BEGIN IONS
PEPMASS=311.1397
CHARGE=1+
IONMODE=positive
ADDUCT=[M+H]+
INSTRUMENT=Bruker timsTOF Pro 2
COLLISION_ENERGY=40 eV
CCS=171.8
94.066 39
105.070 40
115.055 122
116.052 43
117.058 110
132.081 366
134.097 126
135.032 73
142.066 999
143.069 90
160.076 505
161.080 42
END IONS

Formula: C18H18N2O3
Smiles: COc1ccccc1NC(=O)C(=O)N1CCc2c(C)cccc21
